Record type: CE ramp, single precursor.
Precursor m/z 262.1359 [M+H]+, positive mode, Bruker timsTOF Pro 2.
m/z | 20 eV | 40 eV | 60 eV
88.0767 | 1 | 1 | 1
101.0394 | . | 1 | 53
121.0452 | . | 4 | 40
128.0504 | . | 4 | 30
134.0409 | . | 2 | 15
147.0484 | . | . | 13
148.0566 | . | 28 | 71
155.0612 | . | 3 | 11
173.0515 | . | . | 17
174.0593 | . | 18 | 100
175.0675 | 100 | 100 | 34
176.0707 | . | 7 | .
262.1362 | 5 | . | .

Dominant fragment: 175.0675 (C10H8FN2+) at low energy, 174.0593 (C10H7FN2+) at high energy.
{"fragments": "175.0675 C10H8FN2+, 174.0593 C10H7FN2+, 173.0515 C10H6FN2+, 148.0566 C9H7FN+, 147.0484 C9H6FN+, 134.0409 C8H5FN+", "formula": "C14H16FN3O", "smiles": "CCCC(=O)NC(c1ccc(F)cc1)c1ncc[nH]1"}
